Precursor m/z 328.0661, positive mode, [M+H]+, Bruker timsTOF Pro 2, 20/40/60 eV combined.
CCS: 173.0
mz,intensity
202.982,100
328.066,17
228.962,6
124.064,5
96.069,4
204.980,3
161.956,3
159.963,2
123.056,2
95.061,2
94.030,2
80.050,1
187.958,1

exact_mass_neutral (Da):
327.0582
Formula, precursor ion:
C13H19BrN3O2+
Which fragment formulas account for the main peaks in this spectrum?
228.962 C7H6BrN2O2+, 202.982 C6H8BrN2O+, 124.064 C6H8N2O+, 96.069 C5H8N2+
What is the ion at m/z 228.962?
C7H6BrN2O2+
Assign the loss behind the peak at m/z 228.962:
C6H13N
What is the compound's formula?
C13H18BrN3O2
How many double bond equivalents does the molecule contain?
6
What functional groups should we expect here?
urea, pyridine, aryl bromide
Tentative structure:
CC(NC(=O)Nc1cc(=O)n(C)cc1Br)C1CCC1
